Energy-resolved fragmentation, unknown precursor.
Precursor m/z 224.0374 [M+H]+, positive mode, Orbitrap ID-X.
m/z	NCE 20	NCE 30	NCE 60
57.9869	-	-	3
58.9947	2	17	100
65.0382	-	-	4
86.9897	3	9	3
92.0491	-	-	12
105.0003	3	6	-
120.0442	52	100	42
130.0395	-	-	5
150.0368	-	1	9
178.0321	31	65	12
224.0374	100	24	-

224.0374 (C10H10NO3S+) dominates at low energy and 58.9947 (C2H3S+) at high energy.
1. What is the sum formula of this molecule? C10H9NO3S
2. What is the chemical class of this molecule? Carboxylic acids and derivatives
3. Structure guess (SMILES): c1(O)ccccc1C1=NC(C(=O)O)CS1
4. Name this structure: Dihydroaeruginoic acid
